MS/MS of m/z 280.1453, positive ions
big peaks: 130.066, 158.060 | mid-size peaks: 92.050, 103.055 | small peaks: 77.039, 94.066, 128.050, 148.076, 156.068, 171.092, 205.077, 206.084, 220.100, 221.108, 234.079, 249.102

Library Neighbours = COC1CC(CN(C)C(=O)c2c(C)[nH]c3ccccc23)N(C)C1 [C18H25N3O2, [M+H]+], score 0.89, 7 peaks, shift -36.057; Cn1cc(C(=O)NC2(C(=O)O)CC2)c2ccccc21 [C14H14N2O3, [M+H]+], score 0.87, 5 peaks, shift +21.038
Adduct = [M+H]+
Neutral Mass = 279.1372
Formula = C17H17N3O
Smiles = CN(Cc1cccnc1)C(=O)c1cccc2c1ccn2C
Instrument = Bruker timsTOF Pro 2
Collision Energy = 40 eV
Ccs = 172.5
